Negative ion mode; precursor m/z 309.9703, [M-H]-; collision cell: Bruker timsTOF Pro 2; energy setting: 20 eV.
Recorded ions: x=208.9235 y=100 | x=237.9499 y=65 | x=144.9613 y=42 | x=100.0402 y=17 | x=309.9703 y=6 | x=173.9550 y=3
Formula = C10H11Cl2NO4S
Smiles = CC(C(=O)O)N(C)S(=O)(=O)c1ccc(Cl)cc1Cl
